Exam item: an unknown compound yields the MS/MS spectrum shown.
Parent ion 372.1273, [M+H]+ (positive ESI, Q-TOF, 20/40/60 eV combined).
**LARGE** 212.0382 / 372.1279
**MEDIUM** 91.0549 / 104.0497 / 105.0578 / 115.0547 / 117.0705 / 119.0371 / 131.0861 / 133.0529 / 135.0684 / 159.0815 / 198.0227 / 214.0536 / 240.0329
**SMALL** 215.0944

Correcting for [M+H]+, the parent compound comes out at 372.1273 - 1.0073 = 371.1200 Da.
101 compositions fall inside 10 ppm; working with C20H21NO4S (+2.4 ppm; RDBE 11).
The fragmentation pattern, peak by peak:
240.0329 C10H10NO4S+, loss of C10H12
212.0382 C9H10NO3S+, loss of C11H12O
198.0227 C8H8NO3S+, loss of C12H14O
133.0529 C8H7NO+, loss of C12H15O3S
131.0861 C10H11+, loss of C10H11NO4S
117.0705 C9H9+, loss of C11H13NO4S
91.0549 C7H7+, loss of C13H15NO4S; benzyl/tropylium
Best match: CS(=O)(=O)c1ccc2c(c1)N(C(=O)CC1CC1c1ccccc1)CCO2 [C20H21NO4S]
